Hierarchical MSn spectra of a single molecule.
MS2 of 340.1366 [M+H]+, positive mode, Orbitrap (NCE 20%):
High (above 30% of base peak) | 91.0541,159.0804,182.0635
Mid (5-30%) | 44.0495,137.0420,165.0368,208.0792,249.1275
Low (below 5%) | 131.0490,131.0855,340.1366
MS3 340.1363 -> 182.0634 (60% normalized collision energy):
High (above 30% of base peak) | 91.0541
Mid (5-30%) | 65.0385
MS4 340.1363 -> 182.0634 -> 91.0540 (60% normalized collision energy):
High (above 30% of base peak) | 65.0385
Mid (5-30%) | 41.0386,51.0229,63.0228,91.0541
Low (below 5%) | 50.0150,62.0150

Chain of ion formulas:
C20H22NO2S+ -(C11H10O)-> C9H12NOS+ -(C2H5NOS)-> C7H7+
- what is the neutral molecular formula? C20H21NO2S
- Resolved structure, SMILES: c1ccccc1CSCC(=O)NC(C)Cc1cc2ccccc2o1
